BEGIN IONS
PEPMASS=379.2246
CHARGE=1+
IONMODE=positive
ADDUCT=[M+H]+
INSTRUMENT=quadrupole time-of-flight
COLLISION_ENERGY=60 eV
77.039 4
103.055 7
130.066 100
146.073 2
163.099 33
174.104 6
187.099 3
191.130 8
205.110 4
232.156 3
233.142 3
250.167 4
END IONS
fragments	250.167 C12H20N5O+; 191.130 C10H15N4+; 174.104 C10H12N3+; 163.099 C8H11N4+; 130.066 C9H8N+
diagnostic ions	77.039 = phenyl
formula	C21H26N6O
rdbe	12
smiles	CNC(=O)c1nc(C)c(C)c(N2CCC(NCc3cccc4[nH]ccc34)C2)n1
